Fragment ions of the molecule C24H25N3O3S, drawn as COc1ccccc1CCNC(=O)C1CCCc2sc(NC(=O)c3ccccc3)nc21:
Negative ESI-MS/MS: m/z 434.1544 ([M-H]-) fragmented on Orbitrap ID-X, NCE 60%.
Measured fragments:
[41.998,3] (CNO-); [57.975,100]; [119.050,3] (C8H7O-); [119.061,6]; [120.045,3] (C7H6NO-);
[136.077,4] (C8H10NO-); [137.006,92]; [145.041,16]; [229.044,32] (C12H9N2OS-); [257.076,54] (C14H13N2OS-)
